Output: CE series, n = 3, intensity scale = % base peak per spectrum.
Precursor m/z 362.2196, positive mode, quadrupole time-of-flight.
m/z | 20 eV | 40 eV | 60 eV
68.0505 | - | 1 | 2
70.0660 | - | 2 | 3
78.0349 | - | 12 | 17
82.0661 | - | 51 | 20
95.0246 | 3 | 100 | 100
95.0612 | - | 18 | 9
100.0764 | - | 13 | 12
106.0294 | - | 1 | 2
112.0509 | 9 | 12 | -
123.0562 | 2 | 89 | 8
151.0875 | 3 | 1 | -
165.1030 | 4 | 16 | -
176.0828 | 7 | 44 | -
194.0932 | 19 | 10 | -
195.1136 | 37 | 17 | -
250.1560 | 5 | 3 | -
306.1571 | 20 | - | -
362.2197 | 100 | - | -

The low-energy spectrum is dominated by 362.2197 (C18H28N5O3+), the high-energy spectrum by 95.0246 (C4H3N2O+).
Note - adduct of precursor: [M+H]+. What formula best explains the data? C18H27N5O3. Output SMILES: CC(C)Cn1nccc1C(=O)NC1(c2nc(C(C)C)no2)CCOCC1.
